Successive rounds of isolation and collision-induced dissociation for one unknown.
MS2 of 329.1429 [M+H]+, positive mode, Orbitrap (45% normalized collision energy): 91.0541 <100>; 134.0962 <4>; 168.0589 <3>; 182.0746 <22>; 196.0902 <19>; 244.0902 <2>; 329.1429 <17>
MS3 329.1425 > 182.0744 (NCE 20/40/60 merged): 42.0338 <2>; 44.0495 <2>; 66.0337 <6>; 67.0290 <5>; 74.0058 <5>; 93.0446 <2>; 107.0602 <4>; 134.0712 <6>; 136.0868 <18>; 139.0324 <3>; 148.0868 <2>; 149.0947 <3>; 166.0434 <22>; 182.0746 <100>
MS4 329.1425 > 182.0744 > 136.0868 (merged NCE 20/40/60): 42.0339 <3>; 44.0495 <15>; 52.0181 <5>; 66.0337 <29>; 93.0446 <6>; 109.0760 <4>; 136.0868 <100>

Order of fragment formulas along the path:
C17H21N4OS+ -(C9H9NO)-> C8H12N3S+ -(CH2S)-> C7H10N3+
Q: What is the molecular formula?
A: C17H20N4OS
Q: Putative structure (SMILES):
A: CSc1nc(C)cc(N2CCN(Cc3ccccc3)C(=O)C2)n1
Q: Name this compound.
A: 1-benzyl-4-[6-methyl-2-(methylsulfanyl)pyrimidin-4-yl]piperazin-2-one
